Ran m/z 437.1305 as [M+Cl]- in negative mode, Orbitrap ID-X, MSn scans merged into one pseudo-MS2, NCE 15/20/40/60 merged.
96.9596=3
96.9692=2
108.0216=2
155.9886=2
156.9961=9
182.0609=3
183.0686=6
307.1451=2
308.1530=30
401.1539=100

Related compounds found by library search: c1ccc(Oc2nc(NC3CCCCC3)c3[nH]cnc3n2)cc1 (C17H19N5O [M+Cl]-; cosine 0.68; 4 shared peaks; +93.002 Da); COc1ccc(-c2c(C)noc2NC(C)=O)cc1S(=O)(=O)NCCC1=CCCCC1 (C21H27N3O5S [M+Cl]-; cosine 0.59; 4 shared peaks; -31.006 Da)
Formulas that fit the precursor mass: C21H26N2O4S (-0.6 ppm), C14H21ClF2N10 (+0.9 ppm), C11H22ClF3N10O (-1.9 ppm), C15H32Cl2N4O2S (-3.0 ppm); 70 CHNOPSFCl formulas within 5 ppm
Anyone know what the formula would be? C21H26N2O4S
Formula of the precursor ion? C21H26ClN2O4S-
Structure, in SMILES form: CCOc1ccc(S(=O)(=O)Nc2ccccc2C(=O)NC2CCCCC2)cc1
Annotated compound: N-cyclohexyl-2-{[(4-ethoxyphenyl)sulfonyl]amino}benzamide
